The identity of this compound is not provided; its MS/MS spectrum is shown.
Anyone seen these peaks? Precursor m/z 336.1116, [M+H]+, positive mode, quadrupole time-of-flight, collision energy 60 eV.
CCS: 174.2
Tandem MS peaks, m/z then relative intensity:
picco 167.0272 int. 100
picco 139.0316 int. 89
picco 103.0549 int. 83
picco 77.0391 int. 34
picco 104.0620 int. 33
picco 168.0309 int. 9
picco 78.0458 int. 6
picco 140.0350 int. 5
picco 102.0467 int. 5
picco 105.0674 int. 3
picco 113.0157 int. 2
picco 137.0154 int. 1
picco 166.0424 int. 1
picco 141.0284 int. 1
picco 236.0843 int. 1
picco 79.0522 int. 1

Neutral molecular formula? C16H18ClN3O3. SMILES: Cc1cc(Cl)c(C(=O)NC2COCC2Oc2cn[nH]c2)cc1C. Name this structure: 2-chloro-4,5-dimethyl-N-[(3S,4S)-4-(1H-pyrazol-4-yloxy)oxolan-3-yl]benzamide.
